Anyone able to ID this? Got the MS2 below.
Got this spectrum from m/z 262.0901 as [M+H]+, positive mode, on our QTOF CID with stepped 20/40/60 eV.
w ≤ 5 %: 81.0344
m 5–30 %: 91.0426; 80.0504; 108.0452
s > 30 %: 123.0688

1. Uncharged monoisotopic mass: 261.0823
2. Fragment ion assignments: 123.0688 C7H9NO+, 108.0452 C6H6NO+, 91.0426 C6H5N+, 80.0504 C5H6N+
3. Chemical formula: C14H15NO2S
4. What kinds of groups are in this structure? methoxy; benzene ring; pyridine
5. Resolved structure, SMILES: COc1cccc(CS(=O)c2ccc(C)cc2)n1
